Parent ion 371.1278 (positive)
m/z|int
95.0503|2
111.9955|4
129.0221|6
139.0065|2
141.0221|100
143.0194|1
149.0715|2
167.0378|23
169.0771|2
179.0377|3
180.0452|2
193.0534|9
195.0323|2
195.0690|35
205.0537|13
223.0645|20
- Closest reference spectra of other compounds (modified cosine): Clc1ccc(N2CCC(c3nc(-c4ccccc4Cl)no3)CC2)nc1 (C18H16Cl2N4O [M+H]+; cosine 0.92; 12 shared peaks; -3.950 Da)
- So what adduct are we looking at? [M+H]+
- Formulas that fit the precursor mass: C13H23FN2O7S (-1.3 ppm), C19H19ClN4O2 (+2.4 ppm), C9H20ClFN10OS (-2.6 ppm), C14H16F6N4O (-6.2 ppm), C13H24ClFN4O3S (-9.8 ppm); 120 CHNOPSFCl formulas within 10 ppm
- What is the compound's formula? C19H19ClN4O2
- Identify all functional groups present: methoxy; benzene ring; pyridine; piperidine; aryl chloride
- Elucidated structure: COc1ccc(-c2noc(C3CCN(c4ccc(Cl)cn4)CC3)n2)cc1
- Instrument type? Bruker timsTOF Pro 2
- CE: 40 eV
- Collision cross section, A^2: 180.8
